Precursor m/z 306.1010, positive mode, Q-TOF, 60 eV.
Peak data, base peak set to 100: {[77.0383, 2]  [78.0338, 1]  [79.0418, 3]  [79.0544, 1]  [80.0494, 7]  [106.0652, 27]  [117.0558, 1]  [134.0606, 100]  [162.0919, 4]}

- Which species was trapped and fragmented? [M+H]+
- Which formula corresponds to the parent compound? C15H16ClN3O2
- Structure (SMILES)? O=C(NC1CCCOC1c1ccncc1)c1cc(Cl)c[nH]1
